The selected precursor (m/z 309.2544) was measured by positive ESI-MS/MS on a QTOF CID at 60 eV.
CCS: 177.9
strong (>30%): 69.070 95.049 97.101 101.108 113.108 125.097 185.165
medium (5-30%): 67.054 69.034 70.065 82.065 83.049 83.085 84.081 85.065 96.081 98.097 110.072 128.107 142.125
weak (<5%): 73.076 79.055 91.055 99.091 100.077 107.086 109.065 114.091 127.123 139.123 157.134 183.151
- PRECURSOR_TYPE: [M+H]+
- Empirical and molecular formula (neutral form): C18H32N2O2
- Give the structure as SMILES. CC1(C)C(C(=O)N2CCCN(C3CCOCC3)CC2)C1(C)C
